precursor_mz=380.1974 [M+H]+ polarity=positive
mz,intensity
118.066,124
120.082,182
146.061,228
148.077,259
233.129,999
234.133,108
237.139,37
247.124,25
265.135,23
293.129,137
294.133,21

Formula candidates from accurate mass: C16H30ClF4NO2 (0.0 ppm), C22H25N3O3 (+1.4 ppm), C10H25F4N9S (+3.0 ppm), C18H21N9O (+8.5 ppm); 59 CHNOPSFCl formulas within 10 ppm
Neutral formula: C22H25N3O3
Compound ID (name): 1-(2,3-dihydro-1H-indol-1-yl)-2-{[2-methyl-5-(morpholine-4-carbonyl)phenyl]amino}ethan-1-one
Structure, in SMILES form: Cc1ccc(C(=O)N2CCOCC2)cc1NCC(=O)N1CCc2ccccc21
Instrument: Bruker timsTOF Pro 2
Collision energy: 40 eV
CCS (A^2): 191.1
